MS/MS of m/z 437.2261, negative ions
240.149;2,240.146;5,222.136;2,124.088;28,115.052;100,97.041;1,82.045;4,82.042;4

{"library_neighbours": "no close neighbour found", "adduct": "[M+HCOO]-", "formula": "C17H28N8O3", "groups": "alcohol, urea, pyrazole", "smiles": "n1(C(C)C)nccc1NC(=O)NCC(O)CNC(=O)Nc1ccnn1C(C)C", "instrument": "Bruker timsTOF Pro 2", "collision_energy": "40 eV", "ccs": "208.2"}
